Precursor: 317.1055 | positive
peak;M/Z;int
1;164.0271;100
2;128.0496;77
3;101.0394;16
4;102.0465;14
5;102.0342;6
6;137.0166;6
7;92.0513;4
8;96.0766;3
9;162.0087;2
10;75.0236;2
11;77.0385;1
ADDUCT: [M+H-NH3]+
FORMULA: C17H20ClN3O2
FRAGMENTS: 164.0271 C9H7ClN+; 128.0496 C9H6N+; 101.0394 C8H5+
SMILES: c1cc2ccn(CC(=O)NC3(C(N)=O)CCCCC3)c2cc1Cl
INSTRUMENT: Bruker timsTOF Pro 2
COLLISION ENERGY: 60 eV
CCS: 172.5
